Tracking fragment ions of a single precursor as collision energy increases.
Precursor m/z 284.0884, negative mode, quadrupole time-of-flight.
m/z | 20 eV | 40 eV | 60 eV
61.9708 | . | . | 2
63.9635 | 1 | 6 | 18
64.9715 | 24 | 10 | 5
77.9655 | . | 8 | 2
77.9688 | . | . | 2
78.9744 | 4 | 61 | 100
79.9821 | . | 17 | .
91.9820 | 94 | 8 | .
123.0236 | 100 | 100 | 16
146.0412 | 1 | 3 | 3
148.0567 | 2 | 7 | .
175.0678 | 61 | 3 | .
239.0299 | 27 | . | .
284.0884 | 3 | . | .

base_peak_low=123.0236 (C2H7N2O2S-); base_peak_high=78.9744 (HNO2S-)
{"adduct": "[M-H]-", "fragments": "239.0299 C10H8FN2O2S-, 175.0678 C10H8FN2-, 123.0236 C2H7N2O2S-, 91.9820 CH2NO2S-, 79.9821 H2NO2S-, 78.9744 HNO2S-, 64.9715 HO2S-, 63.9635 O2S-", "formula": "C12H16FN3O2S", "smiles": "C(CNS(=O)(=O)N(C)C)c1c[nH]c2cc(F)ccc12"}
